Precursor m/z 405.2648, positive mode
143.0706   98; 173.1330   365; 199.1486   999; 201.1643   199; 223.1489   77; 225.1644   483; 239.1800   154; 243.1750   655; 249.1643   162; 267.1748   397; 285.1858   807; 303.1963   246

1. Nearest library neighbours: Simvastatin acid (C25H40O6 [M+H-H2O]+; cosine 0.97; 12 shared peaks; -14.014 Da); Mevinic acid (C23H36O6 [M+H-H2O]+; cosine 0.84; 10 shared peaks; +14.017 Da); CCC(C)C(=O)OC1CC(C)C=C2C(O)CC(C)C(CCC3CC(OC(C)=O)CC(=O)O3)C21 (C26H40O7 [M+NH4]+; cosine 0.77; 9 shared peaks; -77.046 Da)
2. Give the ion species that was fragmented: [M+H]+
3. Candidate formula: C24H36O5
4. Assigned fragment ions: 285.1858 C19H25O2+, 243.1750 C17H23O+, 199.1486 C15H19+
5. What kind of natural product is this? Polyketides / Cyclic polyketides / Monacolins and Monacolin derivatives
6. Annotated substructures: ester, lactone, alcohol
7. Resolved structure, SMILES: CC(CC)C(=O)OC1CC(C)C=C2C=CC(C)C(CCC3CC(O)CC(=O)O3)C21
8. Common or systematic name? lovastatin
9. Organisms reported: Aspergillus terreus, Monascus ruber, among others
10. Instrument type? Orbitrap ID-X
11. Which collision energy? NCE 15
